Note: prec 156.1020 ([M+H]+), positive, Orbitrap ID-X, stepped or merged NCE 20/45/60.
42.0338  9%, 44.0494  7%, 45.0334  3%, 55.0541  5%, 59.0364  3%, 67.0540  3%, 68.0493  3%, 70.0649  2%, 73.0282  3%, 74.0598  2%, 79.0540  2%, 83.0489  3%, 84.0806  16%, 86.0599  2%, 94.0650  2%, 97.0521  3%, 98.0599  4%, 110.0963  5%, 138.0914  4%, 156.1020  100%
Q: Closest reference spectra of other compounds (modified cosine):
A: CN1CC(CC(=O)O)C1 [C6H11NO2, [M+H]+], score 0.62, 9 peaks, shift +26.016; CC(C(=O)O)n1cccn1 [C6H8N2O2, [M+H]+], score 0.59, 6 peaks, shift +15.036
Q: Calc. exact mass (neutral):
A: 155.0946
Q: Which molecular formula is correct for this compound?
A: C8H13NO2
Q: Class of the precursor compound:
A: Organoheterocyclic compounds > Oxazinanes > Morpholines
Q: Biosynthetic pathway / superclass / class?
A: Alkaloids > Ornithine alkaloids
Q: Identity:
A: Scopine
Q: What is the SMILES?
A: CN1C2CC(O)CC1C1OC12
Q: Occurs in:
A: Datura stramonium, Anthocercis myosotidea
